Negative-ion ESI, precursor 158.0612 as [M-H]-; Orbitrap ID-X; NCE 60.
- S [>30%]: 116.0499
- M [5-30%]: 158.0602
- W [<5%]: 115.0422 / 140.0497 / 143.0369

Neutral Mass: 159.0684
Formula: C10H9NO
Class: Indoles and derivatives
Np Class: Alkaloids; Tryptophan alkaloids
Groups: ketone; benzene ring; indole
Smiles: CC(=O)c1c[nH]c2ccccc12
Name: 3-Acetylindole
